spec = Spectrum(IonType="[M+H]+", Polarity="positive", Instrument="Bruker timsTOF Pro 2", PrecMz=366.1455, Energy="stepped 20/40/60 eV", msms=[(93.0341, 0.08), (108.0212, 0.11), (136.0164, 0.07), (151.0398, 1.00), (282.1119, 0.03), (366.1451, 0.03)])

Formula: C20H19N3O4
Smiles: COc1ccc(O)cc1C(=O)N1Cc2ccccc2CC1c1nnc(C)o1
